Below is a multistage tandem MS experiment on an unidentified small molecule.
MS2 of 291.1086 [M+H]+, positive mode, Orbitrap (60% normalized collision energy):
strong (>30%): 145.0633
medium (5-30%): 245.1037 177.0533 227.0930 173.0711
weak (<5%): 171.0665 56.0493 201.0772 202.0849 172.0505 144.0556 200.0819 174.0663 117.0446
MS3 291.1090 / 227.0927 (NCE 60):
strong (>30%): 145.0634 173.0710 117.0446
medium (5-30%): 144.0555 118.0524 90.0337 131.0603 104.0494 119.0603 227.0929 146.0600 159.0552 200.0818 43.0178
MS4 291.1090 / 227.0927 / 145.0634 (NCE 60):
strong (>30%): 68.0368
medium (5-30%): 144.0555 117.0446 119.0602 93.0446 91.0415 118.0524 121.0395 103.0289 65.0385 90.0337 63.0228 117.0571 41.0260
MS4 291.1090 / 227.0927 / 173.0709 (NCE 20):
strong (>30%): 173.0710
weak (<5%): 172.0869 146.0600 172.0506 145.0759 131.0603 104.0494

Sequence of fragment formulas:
C13H15N4O4+, minus CH4O3 gives C12H11N4O+, minus C4H4NO gives C8H7N3+
C13H15N4O4+, minus CH4O3 gives C12H11N4O+, minus C2H2N2 gives C10H9N2O+
Chemical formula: C13H14N4O4
Give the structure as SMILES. CC(O)(CNC(=O)c1ccc(-n2ccnc2)nc1)C(=O)O
